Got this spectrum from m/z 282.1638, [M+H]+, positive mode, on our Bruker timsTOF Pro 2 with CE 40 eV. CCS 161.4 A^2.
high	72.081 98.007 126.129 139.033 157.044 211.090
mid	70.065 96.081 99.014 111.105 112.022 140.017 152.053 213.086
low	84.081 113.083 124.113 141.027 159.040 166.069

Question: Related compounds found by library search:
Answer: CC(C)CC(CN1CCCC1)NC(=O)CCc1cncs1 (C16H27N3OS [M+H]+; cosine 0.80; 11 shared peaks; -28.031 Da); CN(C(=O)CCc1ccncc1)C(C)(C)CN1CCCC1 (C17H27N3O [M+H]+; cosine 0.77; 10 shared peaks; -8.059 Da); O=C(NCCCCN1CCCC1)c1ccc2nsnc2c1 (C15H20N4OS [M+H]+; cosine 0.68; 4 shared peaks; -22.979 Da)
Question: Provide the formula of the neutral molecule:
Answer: C14H23N3OS
Question: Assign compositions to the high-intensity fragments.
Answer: 211.090 C10H15N2OS+, 157.044 C6H9N2OS+, 139.033 C6H7N2S+, 126.129 C8H16N+, 72.081 C4H10N+
Question: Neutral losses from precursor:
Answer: C4H9N (pyrrolidine) to 211.090
Question: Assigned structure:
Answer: n1csc(CCC(=O)NC(C)(C)CN2CCCC2)c1
